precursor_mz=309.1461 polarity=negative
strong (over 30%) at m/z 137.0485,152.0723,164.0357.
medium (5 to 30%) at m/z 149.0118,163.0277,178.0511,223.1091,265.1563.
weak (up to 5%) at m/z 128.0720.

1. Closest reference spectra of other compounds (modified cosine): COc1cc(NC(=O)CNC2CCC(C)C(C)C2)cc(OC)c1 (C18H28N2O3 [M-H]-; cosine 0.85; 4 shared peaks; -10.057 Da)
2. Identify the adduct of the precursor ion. [M-H]-
3. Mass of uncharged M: 310.1529
4. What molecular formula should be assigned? C15H22N2O5
5. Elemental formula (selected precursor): C15H21N2O5-
6. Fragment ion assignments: 164.0357 C8H6NO3-, 152.0723 C8H10NO2-, 137.0485 C7H7NO2-
7. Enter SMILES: CCC(C(=O)O)N(C)CC(=O)Nc1cc(OC)cc(OC)c1
8. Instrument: Bruker timsTOF Pro 2
9. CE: 40 eV
10. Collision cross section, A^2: 177.0
